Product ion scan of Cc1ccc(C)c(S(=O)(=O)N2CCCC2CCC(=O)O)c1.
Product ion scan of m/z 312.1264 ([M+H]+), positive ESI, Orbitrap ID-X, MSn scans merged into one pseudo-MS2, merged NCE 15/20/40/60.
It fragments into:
51.0229 (14)[C4H3+] 53.0385 (3)[C4H5+] 65.0385 (2)[C5H5+] 77.0385 (13)[C6H5+] 79.0541 (32)[C6H7+] 81.0696 (6)[C6H9+] 95.0490 (13)[C6H7O+] 95.0854 (2)[C7H11+] 103.0540 (18)[C8H7+] 105.0697 (100)[C8H9+] 107.0490 (5)[C7H7O+] 108.0568 (7)[C7H8O+] 108.0805 (4)[C7H10N+] 109.0646 (3)[C7H9O+] 123.0803 (46) 124.0755 (6)[C7H10NO+] 169.0316 (27)[C8H9O2S+] 294.1160 (55)[C15H20NO3S+] 312.1264 (4)[C15H22NO4S+]
